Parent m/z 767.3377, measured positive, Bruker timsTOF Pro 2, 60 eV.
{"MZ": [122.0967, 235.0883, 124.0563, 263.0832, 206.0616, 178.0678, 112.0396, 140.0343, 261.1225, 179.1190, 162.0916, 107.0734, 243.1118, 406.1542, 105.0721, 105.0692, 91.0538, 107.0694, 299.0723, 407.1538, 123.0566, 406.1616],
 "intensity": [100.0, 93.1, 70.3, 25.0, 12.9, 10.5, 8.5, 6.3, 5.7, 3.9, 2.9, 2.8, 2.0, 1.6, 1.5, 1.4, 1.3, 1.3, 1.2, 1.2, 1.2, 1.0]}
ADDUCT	[2M+H]+
NEUTRAL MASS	383.1645
FORMULA	C21H22FN3O3
FRAGMENTS	261.1225 C14H17N2O3+; 206.0616 C11H9FNO2+; 140.0343 C6H6NO3+; 122.0967 C8H12N+; 112.0396 C5H6NO2+
SMILES	Cc1cccc(NC(=O)CNC(=O)C2CC(=O)N(c3ccccc3F)C2)c1C
